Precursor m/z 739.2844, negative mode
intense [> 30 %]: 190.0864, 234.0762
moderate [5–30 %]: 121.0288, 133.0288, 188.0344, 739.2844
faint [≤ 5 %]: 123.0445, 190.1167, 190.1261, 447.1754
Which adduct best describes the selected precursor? [M-H]-
Top-ranked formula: C37H48N4O8S2
Unsaturation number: 16
Which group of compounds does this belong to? Carboxylic acids and derivatives / Amino acids, peptides, and analogues
Structure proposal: CCCCC1(CCCC)CN(c2ccccc2)c2cc(SC)c(OCC(=O)NC(C(=O)NC(CC)C(=O)O)c3ccc(O)cc3)cc2S(=O)(=O)N1
Title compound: Odevixibat
Instrument: Orbitrap ID-X
Collision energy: NCE 20
